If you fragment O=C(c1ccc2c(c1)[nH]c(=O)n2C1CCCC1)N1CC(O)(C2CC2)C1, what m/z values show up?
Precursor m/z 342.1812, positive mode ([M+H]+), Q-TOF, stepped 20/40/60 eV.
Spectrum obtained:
> Masse 78.034 Int. 2
> Masse 97.065 Int. 2
> Masse 105.045 Int. 17
> Masse 133.040 Int. 46
> Masse 135.056 Int. 5
> Masse 161.035 Int. 100
> Masse 182.116 Int. 4
> Masse 229.098 Int. 41
> Masse 324.171 Int. 6
> Masse 342.182 Int. 56
CCS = 191.1
